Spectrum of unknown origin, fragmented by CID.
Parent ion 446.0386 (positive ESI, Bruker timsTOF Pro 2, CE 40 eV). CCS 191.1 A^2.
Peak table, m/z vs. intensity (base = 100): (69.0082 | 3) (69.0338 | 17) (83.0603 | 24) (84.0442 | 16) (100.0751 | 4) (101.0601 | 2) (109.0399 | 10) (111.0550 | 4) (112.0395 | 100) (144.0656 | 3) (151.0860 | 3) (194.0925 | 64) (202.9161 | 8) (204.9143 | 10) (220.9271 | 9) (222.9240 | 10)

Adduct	[M+H]+
Formula	C16H20BrN3O5S
Groups	methoxy; carbamate; benzene ring; aryl bromide
Smiles	N(CCCc1nc(C(C)(C)S(=O)(=O)c2ccc(Br)cc2)no1)C(=O)OC
